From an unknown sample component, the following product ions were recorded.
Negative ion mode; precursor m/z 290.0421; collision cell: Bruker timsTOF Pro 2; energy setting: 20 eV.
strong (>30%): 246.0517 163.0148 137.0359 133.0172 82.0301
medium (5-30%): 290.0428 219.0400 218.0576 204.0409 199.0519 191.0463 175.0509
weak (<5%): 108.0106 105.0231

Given [M-H]-, one obtains M = 290.0421 + 1.0073 = 291.0494 Da.
Within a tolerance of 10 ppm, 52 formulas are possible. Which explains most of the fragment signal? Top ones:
C12H9N3O6 +0.8 ppm, 100%
C10H11F2N3O3S +1.6 ppm, 100%
C9H10FN3O7 -3.1 ppm, 97%
C6H10F4N5O2P -5.0 ppm, 100%
C11H12F2NO4P +7.5 ppm, 90%
Coverage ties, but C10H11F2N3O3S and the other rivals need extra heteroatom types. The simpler C12H9N3O6 is right (+0.8 ppm; RDBE 10).
Peak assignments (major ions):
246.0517 C11H8N3O4-, loss of carbon dioxide (CO2)
218.0576 C10H8N3O3-, loss of C2O3
199.0519 C11H7N2O2-, loss of CHNO4
163.0148 C7H3N2O3-, loss of C5H5NO3
137.0359 C6H5N2O2-, loss of C6H3NO4
133.0172 C7H3NO2-, loss of C5H5N2O4
82.0301 C4H4NO-, loss of C8H4N2O5
Fragment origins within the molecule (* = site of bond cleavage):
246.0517 *c1cc(NC(=O)c2cc(C)on2)cc([N+](=O)[O-])c1
199.0519 *c1cc(*)cc(NC(=O)c2cc(C)on2)c1
137.0359 *Nc1cc(*)cc([N+](=O)[O-])c1
133.0172 *Nc1cc(*)cc(C(=O)O)c1
Confirmed: Cc1cc(C(=O)Nc2cc(C(=O)O)cc([N+](=O)[O-])c2)no1 (C12H9N3O6).
